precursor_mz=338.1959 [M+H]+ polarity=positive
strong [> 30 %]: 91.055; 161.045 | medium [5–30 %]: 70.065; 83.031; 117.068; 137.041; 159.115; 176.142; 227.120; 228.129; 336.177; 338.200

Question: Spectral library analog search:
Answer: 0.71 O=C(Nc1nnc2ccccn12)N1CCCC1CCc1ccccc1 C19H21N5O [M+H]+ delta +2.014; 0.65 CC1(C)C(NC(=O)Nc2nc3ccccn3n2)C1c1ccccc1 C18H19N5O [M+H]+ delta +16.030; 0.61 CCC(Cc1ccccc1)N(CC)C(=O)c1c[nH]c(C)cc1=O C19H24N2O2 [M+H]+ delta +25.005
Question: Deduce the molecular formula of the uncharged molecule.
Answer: C19H23N5O
Question: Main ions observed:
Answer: 176.142 C12H18N+, 91.055 C7H7+, 70.065 C4H8N+
Question: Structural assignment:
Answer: N#Cc1cccc(OCCN2CCC(c3nnc4n3CCC4)CC2)c1
Question: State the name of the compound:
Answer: 3-[2-(4-{5H,6H,7H-pyrrolo[2,1-c][1,2,4]triazol-3-yl}piperidin-1-yl)ethoxy]benzonitrile
Question: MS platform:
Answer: Bruker timsTOF Pro 2
Question: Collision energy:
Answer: stepped 20/40/60 eV
